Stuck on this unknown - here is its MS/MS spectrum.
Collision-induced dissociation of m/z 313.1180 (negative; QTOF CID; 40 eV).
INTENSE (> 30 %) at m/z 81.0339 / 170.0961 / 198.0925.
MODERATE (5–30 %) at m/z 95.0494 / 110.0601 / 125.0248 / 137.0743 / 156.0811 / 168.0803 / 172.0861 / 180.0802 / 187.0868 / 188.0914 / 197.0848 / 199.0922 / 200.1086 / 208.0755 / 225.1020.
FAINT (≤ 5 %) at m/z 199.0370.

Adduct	[M-H]-
Formula	C17H18N2O4
Smiles	Cc1cccc(C2C(=O)NCCN2Cc2occc2C(=O)O)c1
Name	2-{[2-(3-methylphenyl)-3-oxopiperazin-1-yl]methyl}furan-3-carboxylic acid
